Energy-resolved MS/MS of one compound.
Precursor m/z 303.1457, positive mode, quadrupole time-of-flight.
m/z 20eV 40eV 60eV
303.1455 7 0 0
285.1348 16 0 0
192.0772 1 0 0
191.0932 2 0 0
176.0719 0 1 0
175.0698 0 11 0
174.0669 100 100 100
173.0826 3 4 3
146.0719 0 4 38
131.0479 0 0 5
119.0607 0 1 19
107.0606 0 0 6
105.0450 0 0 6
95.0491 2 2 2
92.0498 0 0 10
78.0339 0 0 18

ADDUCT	[M+H]+
FRAGMENTS	285.1348 C15H17N4O2+, 174.0669 C9H8N3O+, 146.0719 C8H8N3+, 78.0339 C5H4N+
FORMULA	C15H18N4O3
SMILES	Cc1cc(C)n2ncc(C(=O)NC3CCCC3C(=O)O)c2n1
NAME	(1S,2R)-2-{5,7-dimethylpyrazolo[1,5-a]pyrimidine-3-amido}cyclopentane-1-carboxylic acid
